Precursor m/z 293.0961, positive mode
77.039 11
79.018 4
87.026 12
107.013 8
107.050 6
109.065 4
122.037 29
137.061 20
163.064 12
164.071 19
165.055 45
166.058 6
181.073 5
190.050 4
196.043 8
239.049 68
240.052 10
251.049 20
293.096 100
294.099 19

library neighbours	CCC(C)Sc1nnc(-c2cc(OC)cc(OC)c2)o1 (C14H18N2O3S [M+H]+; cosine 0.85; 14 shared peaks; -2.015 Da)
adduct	[M+H]+
formula	C14H16N2O3S
fragments	239.049 C10H11N2O3S+, 137.061 C8H9O2+, 122.037 C7H6O2+
diagnostic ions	77.039 = phenyl
smiles	COc1cc(OC)cc(-c2nnc(SC3CCC3)o2)c1
name	2-(cyclobutylsulfanyl)-5-(3,5-dimethoxyphenyl)-1,3,4-oxadiazole
instrument	Bruker timsTOF Pro 2
collision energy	20/40/60 eV combined
ccs	170.3
